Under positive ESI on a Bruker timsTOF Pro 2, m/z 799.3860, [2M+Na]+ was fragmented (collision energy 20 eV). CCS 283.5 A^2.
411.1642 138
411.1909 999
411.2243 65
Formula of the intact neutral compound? C21H28N2O5.
